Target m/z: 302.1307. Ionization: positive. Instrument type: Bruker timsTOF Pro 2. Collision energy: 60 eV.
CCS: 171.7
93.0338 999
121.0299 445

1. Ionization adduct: [M+H]+
2. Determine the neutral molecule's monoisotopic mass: 301.1227
3. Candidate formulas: C7H18F2N7O2P (+2.2 ppm), C16H16FN3O2 (+2.6 ppm), C11H22F2NO4P (-6.7 ppm), C12H25Cl2NO3 (+7.6 ppm), C11H14F3N7 (-9.5 ppm); 32 CHNOPSFCl formulas within 10 ppm
4. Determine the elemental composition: C16H16FN3O2
5. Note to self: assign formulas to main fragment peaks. 121.0299 C7H5O2+, 93.0338 C6H5O+
6. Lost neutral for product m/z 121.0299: C9H12FN3
7. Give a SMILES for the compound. O=C(c1cccc(O)c1)N1CCN(c2cccc(F)n2)CC1
